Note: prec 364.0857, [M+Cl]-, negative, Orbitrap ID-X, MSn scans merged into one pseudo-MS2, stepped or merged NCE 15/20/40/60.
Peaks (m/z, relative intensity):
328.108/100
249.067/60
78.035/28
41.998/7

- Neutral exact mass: 329.1164
- Composition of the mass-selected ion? C20H15ClN3O2-
- Annotated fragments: 328.108 C20H14N3O2-, 249.067 C15H9N2O2-, 78.035 C5H4N-, 41.998 CNO-
- What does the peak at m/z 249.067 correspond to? C15H9N2O2-
- Losses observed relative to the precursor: ClH (hydrogen chloride) to 328.108
- Do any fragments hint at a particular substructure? 41.998 = cyanate
- Provide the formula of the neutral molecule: C20H15N3O2
- Unsaturation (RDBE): 15
- Substructures: amide, lactam, benzene ring, pyridine
- In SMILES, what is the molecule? O=C(Nc1ccc(N2Cc3ccccc3C2=O)cc1)c1cccnc1
